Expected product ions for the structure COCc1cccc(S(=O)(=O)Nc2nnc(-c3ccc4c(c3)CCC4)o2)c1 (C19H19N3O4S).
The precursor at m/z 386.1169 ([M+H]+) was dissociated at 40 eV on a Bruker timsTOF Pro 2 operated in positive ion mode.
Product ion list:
# Big peaks
89.0391 [C7H5+]; 121.0655 [C8H9O+]; 145.0656; 191.0858; 201.0902
# Mid-size peaks
77.0391 [C6H5+]; 91.0547 [C7H7+]; 117.0704 [C9H9+]; 144.0811; 158.0844 [C10H10N2+]; 200.0825 [C11H10N3O+]; 202.0895; 203.0871; 204.0932; 247.1234
CCS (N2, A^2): 197.6
